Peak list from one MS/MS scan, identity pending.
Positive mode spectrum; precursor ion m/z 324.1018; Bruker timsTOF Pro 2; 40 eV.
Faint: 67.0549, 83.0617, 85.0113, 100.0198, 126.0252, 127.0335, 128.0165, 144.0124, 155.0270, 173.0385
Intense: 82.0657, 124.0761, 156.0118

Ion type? [M+H]+
Looking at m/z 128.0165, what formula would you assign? C5H6NOS+
What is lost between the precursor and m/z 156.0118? C8H12N2O2
Candidate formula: C14H17N3O4S
How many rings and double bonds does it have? 8
What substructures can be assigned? carboxylic acid; amide; thiazole
Structure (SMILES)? Cc1nc(CNC(=O)C(C)c2c(C)noc2C)sc1C(=O)O
